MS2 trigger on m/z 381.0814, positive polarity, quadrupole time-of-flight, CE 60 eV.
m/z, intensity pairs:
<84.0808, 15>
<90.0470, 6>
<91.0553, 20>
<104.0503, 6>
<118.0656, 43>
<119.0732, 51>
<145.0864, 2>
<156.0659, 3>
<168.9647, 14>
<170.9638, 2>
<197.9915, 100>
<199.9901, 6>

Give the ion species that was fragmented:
[M+H]+
Chemical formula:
C17H21BrN2O3
Known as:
1-(4-bromo-3-methylphenyl)-4-(3-hydroxy-3-methylpyrrolidine-1-carbonyl)pyrrolidin-2-one
Assigned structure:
Cc1cc(N2CC(C(=O)N3CCC(C)(O)C3)CC2=O)ccc1Br
